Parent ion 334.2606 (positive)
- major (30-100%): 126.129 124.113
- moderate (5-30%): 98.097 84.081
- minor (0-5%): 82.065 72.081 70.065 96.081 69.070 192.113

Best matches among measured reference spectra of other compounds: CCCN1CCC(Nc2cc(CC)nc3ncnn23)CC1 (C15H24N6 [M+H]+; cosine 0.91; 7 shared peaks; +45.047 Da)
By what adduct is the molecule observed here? [M+H]+
Molecular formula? C18H31N5O
Main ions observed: 126.129 C8H16N+; 124.113 C8H14N+; 98.097 C6H12N+
Structurally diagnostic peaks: 84.081 = tetrahydropyridinium (piperidine type)
Equivalents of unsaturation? 6
Which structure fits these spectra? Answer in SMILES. CCCN1CCC(NC2CCC(=O)NC2c2cnn(CC)c2)CC1
Instrument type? Bruker timsTOF Pro 2
Energy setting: 40 eV
CCS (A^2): 181.4
